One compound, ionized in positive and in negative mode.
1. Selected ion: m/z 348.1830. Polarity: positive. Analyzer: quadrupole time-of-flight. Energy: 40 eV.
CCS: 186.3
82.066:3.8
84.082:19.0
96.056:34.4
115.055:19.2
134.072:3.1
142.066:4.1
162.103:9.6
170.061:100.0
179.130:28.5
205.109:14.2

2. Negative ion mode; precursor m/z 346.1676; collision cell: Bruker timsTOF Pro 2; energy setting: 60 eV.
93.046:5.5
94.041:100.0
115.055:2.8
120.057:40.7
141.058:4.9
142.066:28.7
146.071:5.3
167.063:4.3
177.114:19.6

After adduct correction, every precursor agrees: 347.1757 from 348.1830 as [M+H]+; 347.1749 from 346.1676 as [M-H]-.
Q: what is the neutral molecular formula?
C20H21N5O
Key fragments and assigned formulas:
from the [M+H]+ precursor, 205.109 C10H13N4O+, 179.130 C9H15N4+, 170.061 C11H8NO+, 96.056 C4H6N3+, 84.082 C5H10N+
Best-matching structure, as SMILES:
O=C(c1ccc(-c2ccccc2)[nH]1)N1CCC(Nc2cccnn2)CC1
